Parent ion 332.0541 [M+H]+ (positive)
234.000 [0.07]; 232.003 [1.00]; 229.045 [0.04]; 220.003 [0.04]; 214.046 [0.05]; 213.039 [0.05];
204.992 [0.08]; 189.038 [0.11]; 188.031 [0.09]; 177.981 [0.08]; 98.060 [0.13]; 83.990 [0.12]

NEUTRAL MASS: 331.0463
CANDIDATE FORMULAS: C10H8F3N7OS (+1.5 ppm), C7H6F5N7O3 (+4.8 ppm), C11H17Cl2F2N3S (-6.1 ppm), C12H11F2N3O4S (+9.0 ppm); 87 CHNOPSFCl formulas within 10 ppm
FORMULA: C10H8F3N7OS
SMILES: COCc1nnc(Sc2cc(C(F)(F)F)nc3ncnn23)[nH]1
INSTRUMENT: Bruker timsTOF Pro 2
COLLISION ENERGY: 40 eV
CCS: 168.5
